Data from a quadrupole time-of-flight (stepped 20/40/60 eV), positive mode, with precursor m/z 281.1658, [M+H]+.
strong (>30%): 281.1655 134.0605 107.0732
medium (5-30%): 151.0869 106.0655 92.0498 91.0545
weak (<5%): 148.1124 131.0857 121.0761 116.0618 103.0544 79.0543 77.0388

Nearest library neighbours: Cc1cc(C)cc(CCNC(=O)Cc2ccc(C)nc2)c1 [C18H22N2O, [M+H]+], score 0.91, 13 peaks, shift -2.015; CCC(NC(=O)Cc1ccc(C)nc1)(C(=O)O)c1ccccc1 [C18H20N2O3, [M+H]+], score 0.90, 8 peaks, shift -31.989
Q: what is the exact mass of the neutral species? 280.1576
Molecular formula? C18H20N2O
Identify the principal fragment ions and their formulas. 134.0605 C8H8NO+; 107.0732 C7H9N+; 106.0655 C7H8N+
Which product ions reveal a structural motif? 77.0388 = phenyl
What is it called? 2-(6-methylpyridin-3-yl)-N-[(1-phenylcyclopropyl)methyl]acetamide
SMILES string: C1CC1(CNC(=O)Cc1ccc(C)nc1)c1ccccc1
